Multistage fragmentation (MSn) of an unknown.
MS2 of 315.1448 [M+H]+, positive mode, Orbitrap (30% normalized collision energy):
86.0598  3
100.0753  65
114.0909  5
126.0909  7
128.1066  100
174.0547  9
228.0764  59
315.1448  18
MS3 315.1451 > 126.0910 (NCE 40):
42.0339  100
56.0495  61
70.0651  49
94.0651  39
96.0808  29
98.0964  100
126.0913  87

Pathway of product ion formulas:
C16H19N4O3+ -(C9H7N3O2)-> C7H12NO+
1. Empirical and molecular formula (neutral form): C16H18N4O3
2. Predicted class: Coumarins and derivatives
3. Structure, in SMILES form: O=c1oc2ccccc2c2c1nnn2CCCN1CCOCC1
